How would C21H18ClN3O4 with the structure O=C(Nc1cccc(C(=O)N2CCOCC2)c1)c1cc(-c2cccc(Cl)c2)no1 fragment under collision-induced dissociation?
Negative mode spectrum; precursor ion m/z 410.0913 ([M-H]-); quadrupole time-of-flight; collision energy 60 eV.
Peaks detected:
strong (>30%): 115.043 [C8H5N-] 116.050 [C8H6N-]
medium (5-30%): 160.039 [C9H6NO2-] 229.094 229.101
weak (<5%): 197.071 [C12H9N2O-]
